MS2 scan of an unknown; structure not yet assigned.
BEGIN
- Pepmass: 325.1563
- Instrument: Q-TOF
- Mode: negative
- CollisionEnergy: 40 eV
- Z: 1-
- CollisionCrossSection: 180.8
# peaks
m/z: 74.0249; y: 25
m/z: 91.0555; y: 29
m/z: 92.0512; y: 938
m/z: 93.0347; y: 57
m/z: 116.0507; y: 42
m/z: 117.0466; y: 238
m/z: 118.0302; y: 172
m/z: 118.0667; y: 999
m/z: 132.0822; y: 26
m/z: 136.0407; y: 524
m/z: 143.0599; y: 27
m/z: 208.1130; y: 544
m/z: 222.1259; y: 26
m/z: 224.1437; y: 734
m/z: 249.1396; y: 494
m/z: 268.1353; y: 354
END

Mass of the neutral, [M-H]- basis: 325.1563 + 1.0073 = 326.1636 Da
Accurate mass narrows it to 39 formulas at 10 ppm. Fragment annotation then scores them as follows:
C12H22N8OS -0.5 ppm, 88%
C19H22N2O3 +1.6 ppm, 100%
C16H23FN2O4 -1.9 ppm, 89%
C12H19FN8O2 +6.4 ppm, 85%
Going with C19H22N2O3 here - most fragments fit it, +1.6 ppm off, RDBE 10.
Product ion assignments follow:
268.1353 C17H18NO2-, loss of C2H3NO
224.1437 C16H18N-, loss of C3H3NO3
136.0407 C7H6NO2-, loss of C12H15NO
118.0302 C7H4NO-, loss of C12H17NO2
116.0507 C8H6N-, loss of C11H15NO3
93.0347 C6H5O-, loss of C13H16N2O2
92.0512 C6H6N-, loss of C13H15NO3
The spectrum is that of 2-{[(4-phenylbutan-2-yl)carbamoyl]methoxy}benzamide, C19H22N2O3, SMILES c1(CCC(C)NC(=O)COc2ccccc2C(N)=O)ccccc1.
